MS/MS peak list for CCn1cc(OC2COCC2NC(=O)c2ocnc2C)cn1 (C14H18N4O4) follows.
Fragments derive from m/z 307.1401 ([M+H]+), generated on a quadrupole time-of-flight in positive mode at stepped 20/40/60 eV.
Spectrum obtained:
Mz = np.array([82.029, 97.040, 110.024, 113.072, 125.072, 126.093, 127.051, 135.056, 153.103, 163.087, 179.082, 181.098, 263.115, 271.120, 289.130, 307.140])
intensity = np.array([31, 10, 56, 17, 21, 8, 17, 8, 9, 33, 14, 100, 11, 8, 26, 98])
Collision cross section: 170.8
